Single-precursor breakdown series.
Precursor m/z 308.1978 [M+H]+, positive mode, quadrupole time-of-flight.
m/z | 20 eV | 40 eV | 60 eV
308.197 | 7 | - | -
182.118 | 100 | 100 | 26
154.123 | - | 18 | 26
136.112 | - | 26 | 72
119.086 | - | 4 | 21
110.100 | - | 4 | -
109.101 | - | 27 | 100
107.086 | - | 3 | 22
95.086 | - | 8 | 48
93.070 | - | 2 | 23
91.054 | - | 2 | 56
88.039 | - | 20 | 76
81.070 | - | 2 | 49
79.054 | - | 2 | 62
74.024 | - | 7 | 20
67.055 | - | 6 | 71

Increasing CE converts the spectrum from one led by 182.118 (C10H16NO2+) to one led by 109.101 (C8H13+).
Fragments	182.118 C10H16NO2+, 154.123 C9H16NO+, 136.112 C9H14N+, 119.086 C9H11+, 109.101 C8H13+, 107.086 C8H11+, 95.086 C7H11+, 93.070 C7H9+
Formula	C16H25N3O3
Smiles	CC(C)Cc1noc(CN2C(C(=O)O)CC3CCCCC32)n1
